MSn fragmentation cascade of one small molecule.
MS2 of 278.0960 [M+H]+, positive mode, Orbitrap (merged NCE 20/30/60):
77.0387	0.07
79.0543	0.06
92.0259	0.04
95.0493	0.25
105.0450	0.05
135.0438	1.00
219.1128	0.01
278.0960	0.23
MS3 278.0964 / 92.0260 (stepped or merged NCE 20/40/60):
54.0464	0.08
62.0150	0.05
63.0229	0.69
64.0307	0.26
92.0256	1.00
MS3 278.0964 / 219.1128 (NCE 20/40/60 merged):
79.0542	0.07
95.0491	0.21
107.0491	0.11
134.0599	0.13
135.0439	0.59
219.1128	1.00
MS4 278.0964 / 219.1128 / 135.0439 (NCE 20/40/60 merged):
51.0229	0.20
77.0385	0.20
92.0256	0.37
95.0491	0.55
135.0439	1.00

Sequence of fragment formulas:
C13H16N3O2S+, minus C7H12N3OS gives C6H4O+
C13H16N3O2S+, minus CHNS gives C12H15N2O2+, minus C4H8N2 gives C8H7O2+
formula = C13H15N3O2S
smiles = CCCc1nnc(NC(=O)c2ccccc2OC)s1
